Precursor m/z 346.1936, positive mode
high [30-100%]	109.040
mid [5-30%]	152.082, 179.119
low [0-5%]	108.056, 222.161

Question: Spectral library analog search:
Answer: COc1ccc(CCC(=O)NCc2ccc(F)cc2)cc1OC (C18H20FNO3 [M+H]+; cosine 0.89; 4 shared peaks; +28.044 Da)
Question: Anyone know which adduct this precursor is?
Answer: [M+H]+
Question: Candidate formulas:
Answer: C19H24FN3O2 (+3.1 ppm), C11H28FN5O4S (+5.0 ppm), C14H24F5N3O (+6.9 ppm), C24H24FN (-8.6 ppm), C13H29ClFN3O4 (+9.4 ppm); 39 CHNOPSFCl formulas within 10 ppm
Question: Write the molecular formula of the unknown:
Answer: C19H24FN3O2
Question: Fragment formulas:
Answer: 109.040 C5H5N2O+, 108.056 C5H6N3+
Question: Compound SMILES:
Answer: C1c2cc(F)ccc2OCCN1C(=O)c1cc(C)n(C(CC)CC)n1
Question: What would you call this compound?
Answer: 7-fluoro-4-[5-methyl-1-(pentan-3-yl)-1H-pyrazole-3-carbonyl]-2,3,4,5-tetrahydro-1,4-benzoxazepine
Question: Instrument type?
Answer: Bruker timsTOF Pro 2
Question: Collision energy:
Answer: 40 eV
Question: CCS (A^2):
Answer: 183.1
